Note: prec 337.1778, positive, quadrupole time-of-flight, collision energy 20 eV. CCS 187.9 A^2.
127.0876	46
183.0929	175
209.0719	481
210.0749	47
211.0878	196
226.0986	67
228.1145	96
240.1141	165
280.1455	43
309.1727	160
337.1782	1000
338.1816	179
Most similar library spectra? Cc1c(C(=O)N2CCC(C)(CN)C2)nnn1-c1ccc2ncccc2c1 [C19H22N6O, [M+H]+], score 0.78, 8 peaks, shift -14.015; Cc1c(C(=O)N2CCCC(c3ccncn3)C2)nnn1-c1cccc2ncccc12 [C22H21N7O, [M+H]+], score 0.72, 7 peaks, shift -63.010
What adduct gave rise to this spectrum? [M+H]+
Formula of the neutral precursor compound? C18H20N6O
Identify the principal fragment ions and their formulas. 127.0876 C6H11N2O+
Predicted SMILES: c1ccc2c(-n3nnc(C(=O)N4CCC(CN)C4)c3C)cccc2n1
